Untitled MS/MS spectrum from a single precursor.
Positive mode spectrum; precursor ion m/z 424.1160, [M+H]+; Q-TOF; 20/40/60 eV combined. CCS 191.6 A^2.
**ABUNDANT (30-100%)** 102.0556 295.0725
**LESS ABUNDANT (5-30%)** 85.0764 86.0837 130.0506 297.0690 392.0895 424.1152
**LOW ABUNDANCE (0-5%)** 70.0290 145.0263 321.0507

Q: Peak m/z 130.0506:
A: C5H8NO3+
Q: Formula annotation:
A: C16H20F3N3O5S
Q: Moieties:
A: amide, methoxy, sulfonamide, carbamate, benzene ring, piperazine, trifluoromethyl
Q: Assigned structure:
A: S(=O)(=O)(c1cccc(C(F)(F)F)c1)N1CCN(C(=O)C(C)NC(=O)OC)CC1
